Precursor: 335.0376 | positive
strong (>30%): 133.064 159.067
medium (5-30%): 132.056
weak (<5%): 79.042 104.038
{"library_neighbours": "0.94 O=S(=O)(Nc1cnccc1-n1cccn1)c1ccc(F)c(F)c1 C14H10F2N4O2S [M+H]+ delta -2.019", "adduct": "[M+H]+", "candidate_formulas": "C14H17Cl2O3P (+3.3 ppm), C14H11ClN4O2S (+3.6 ppm), C11H14F4O3S2 (-5.2 ppm), C10H9F2N4O5P (+7.4 ppm), C15H12ClN2O3P (+8.7 ppm); 116 CHNOPSFCl formulas within 10 ppm", "formula": "C14H11ClN4O2S", "rdbe": "11", "smiles": "O=S(=O)(Nc1cnccc1-n1cccn1)c1ccccc1Cl", "name": "2-chloro-N-[4-(1H-pyrazol-1-yl)pyridin-3-yl]benzene-1-sulfonamide", "instrument": "Bruker timsTOF Pro 2", "collision_energy": "40 eV", "ccs": "168.9"}
